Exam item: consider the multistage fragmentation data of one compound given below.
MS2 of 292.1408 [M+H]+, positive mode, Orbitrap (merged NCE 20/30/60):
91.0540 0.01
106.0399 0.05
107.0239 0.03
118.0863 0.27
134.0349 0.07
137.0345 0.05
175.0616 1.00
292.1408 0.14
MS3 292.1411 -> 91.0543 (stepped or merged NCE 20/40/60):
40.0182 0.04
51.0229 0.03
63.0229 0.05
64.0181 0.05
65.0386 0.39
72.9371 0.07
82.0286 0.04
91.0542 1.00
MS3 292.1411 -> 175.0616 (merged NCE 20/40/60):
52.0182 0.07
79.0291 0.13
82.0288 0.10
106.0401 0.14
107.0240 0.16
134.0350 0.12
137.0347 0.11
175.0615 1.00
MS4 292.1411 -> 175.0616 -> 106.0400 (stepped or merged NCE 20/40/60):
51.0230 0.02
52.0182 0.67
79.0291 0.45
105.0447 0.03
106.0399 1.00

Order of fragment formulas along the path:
C13H18N5O3+ -(C5H11NO2)-> C8H7N4O+
Formula	C13H17N5O3
Smiles	Cc1nc2ccc(NC(=O)N3CC(O)CC3CO)cn2n1
